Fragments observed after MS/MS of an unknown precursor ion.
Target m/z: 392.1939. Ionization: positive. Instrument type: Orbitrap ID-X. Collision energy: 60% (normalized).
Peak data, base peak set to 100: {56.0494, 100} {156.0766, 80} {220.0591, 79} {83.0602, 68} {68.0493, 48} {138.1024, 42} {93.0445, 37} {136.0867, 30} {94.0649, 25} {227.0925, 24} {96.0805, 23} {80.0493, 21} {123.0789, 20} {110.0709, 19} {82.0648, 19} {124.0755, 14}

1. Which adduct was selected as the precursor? [M+H]+
2. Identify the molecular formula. C19H21N9O
3. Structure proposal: CC1=C(C(=O)Nc2cccc(-c3n[nH]c(C4CC4)n3)c2)C(C)n2nnnc2N1C
